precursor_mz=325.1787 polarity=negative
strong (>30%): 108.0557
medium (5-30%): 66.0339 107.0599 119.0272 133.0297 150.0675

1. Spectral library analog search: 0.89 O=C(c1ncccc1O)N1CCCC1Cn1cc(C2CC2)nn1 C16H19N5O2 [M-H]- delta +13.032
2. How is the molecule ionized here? [M-H]-
3. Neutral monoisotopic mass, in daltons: 326.1855
4. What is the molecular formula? C17H22N6O
5. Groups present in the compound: amide; pyrrolidine; pyrazole
6. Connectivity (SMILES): O=C(c1c[nH]nc1C1CC1)N1CCCC1Cn1cc(C2CC2)nn1
7. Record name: 4-cyclopropyl-1-{[(2S)-1-(3-cyclopropyl-1H-pyrazole-4-carbonyl)pyrrolidin-2-yl]methyl}-1H-1,2,3-triazole
8. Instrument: Bruker timsTOF Pro 2
9. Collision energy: 60 eV
10. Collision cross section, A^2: 193.5
